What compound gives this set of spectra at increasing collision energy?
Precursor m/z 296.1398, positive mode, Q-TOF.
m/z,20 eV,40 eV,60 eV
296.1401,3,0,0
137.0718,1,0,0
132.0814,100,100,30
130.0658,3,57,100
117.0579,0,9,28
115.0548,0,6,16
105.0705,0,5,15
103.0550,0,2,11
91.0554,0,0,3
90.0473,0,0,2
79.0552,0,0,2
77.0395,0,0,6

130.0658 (C9H8N+) becomes the base peak at high energy, while 132.0814 (C9H10N+) holds that role at low energy.
Which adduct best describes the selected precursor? [M+H]+
Can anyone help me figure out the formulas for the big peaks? 132.0814 C9H10N+; 130.0658 C9H8N+; 117.0579 C8H7N+; 115.0548 C9H7+; 105.0705 C8H9+; 103.0550 C8H7+
Determine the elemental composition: C17H17N3O2
Translate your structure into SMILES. c1ccc2c(c1)CNC(C(=O)Nc1ccc(C(N)=O)cc1)C2
